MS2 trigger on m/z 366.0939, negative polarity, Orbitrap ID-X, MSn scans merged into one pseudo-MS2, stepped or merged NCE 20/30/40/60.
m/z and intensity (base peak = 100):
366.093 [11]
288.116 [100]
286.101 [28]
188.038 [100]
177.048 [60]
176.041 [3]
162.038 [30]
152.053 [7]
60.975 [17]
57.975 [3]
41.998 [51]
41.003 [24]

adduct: [M-H]-
neutral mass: 367.1024
precursor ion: C16H20N3O3S2-
fragments: 288.116 C15H18N3OS-, 188.038 C7H10NO3S-, 177.048 C9H9N2S-, 162.038 C9H8NS-, 41.998 CNO-
diagnostic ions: 41.998 = cyanate
formula: C16H21N3O3S2
rdbe: 8
groups: amide, sulfonamide, benzene ring, piperidine, thiazole
smiles: Cc1cc(C)c2sc(NC(=O)C3CCCCN3S(C)(=O)=O)nc2c1
